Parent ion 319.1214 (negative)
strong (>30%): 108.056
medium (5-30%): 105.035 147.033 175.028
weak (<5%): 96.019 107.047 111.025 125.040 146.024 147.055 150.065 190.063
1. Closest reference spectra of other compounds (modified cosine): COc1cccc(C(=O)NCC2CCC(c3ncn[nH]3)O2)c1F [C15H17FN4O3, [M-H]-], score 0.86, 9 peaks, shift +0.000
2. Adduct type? [M-H]-
3. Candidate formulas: C15H17FN4O3 (+0.6 ppm), C12H21ClF4N2O (+2.6 ppm), C10H20N6O4S (+6.3 ppm), C7H22ClFN8OS (-7.2 ppm), C10H23F3N4S2 (-9.2 ppm); 51 CHNOPSFCl formulas within 10 ppm
4. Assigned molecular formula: C15H17FN4O3
5. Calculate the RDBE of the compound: 9
6. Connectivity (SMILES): COc1ccc(C(=O)NCC2CCC(c3ncn[nH]3)O2)c(F)c1
7. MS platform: Bruker timsTOF Pro 2
8. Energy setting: 40 eV
9. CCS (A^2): 173.9
